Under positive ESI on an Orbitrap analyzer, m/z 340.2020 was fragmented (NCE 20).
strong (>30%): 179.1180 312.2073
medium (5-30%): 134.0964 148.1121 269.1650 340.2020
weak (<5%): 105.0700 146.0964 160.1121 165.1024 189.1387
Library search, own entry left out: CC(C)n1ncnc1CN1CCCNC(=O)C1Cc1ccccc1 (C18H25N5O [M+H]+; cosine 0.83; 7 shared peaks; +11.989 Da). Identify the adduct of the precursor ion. [M+H]+. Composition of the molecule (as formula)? C20H25N3O2. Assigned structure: C(c1ccccc1)C1C(=O)NCCCN1Cc1noc2c1CCCC2.
